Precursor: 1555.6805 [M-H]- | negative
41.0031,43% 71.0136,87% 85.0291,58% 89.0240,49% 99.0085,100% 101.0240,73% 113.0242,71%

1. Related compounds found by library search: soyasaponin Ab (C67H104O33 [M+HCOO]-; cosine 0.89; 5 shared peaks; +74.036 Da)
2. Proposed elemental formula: C71H112O37
3. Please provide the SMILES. CC1OC(OC2C(C)OC(OC(=O)C34CCC(C)(C)CC3C3=CCC5C6(C)CCC(OC7OC(C(=O)O)C(O)C(O)C7OC7OC(CO)C(O)C(O)C7O)C(C)(C=O)C6CCC5(C)C3(C)CC4O)C(OC3OC(C)C(OC4OCC(O)C(OC5OC(CO)C(O)C(O)C5O)C4O)C(O)C3O)C2O)C(O)C(O)C1O
4. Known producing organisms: Gypsophila vaccaria
5. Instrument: Orbitrap ID-X, MSn scans merged into one pseudo-MS2
6. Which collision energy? NCE 20/40/45/60 merged
